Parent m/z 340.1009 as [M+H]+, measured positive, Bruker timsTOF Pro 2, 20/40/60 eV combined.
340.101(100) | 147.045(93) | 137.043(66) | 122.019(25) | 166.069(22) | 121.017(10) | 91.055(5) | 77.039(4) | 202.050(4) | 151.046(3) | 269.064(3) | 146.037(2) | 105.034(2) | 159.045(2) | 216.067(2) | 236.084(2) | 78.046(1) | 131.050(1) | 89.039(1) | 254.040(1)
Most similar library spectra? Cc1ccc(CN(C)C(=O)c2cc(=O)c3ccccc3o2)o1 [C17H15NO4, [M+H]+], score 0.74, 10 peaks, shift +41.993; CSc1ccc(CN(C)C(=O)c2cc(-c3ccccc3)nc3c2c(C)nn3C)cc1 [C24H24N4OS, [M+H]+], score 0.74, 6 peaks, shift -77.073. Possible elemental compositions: C12H17N7OS2 (+0.1 ppm), C19H17NO3S (+2.1 ppm), C16H13N5O4 (-9.2 ppm); 74 CHNOPSFCl formulas within 10 ppm. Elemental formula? C19H17NO3S. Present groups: amide, thioether, benzene ring. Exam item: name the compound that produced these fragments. N-methyl-N-{[4-(methylsulfanyl)phenyl]methyl}-4-oxo-4H-chromene-2-carboxamide. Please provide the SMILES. CSc1ccc(CN(C)C(=O)c2cc(=O)c3ccccc3o2)cc1.
